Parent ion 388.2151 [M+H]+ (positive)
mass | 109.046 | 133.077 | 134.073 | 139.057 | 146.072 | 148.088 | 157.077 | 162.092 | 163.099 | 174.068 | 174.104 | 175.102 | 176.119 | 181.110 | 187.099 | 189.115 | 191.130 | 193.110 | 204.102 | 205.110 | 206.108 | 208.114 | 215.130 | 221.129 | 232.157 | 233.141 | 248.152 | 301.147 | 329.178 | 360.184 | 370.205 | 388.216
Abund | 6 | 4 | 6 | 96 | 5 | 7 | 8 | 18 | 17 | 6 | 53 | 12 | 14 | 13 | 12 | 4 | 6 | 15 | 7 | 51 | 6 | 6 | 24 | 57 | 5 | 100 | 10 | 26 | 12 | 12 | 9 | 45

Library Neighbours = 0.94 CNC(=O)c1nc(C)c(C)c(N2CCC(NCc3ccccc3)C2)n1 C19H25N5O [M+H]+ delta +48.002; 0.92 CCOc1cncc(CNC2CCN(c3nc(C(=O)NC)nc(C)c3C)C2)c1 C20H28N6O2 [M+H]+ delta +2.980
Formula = C20H26FN5O2
Neutral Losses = H2O (water) to 370.205, C2H4 (ethylene) to 360.184
Smiles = C(NC1CCN(c2nc(C(=O)NC)nc(C)c2C)C1)c1cc(F)cc(OC)c1
Name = 4-[(3R)-3-{[(3-fluoro-5-methoxyphenyl)methyl]amino}pyrrolidin-1-yl]-N,5,6-trimethylpyrimidine-2-carboxamide
Instrument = Bruker timsTOF Pro 2
Collision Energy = 40 eV
Ccs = 184.5
